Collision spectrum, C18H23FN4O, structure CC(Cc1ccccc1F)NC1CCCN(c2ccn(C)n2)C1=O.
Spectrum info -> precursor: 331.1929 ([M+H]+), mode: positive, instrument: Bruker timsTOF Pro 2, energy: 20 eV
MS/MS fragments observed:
s (>30%) at m/z 150.1030,331.1935.
m (5-30%) at m/z 177.1137,178.0978,195.1246,206.1339,313.1829.
w (<5%) at m/z 109.0448,170.1292,204.1368,216.1180.
